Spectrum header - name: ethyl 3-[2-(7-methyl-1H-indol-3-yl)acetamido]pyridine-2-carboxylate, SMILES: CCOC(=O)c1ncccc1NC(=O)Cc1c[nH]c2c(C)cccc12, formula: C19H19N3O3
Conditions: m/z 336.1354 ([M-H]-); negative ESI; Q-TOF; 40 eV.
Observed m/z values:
93.0465 743 C5H5N2-
119.0242 27 C6H3N2O-
137.0358 999 C6H5N2O2-
142.0665 191 C10H8N-
144.0823 274 C10H10N-
165.0664 174 C8H9N2O2-
168.0691 44 C11H8N2-
170.0598 23 C11H8NO-
246.1031 94 C16H12N3-
Collision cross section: 175.8
